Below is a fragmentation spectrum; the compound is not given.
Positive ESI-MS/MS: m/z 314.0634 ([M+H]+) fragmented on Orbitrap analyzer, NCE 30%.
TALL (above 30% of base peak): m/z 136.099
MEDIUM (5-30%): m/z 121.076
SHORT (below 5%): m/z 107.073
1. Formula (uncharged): C12H15N3O3S2
2. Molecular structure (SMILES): COc1cc(S(=O)(=O)Nc2ccccc2N(C)C)sn1
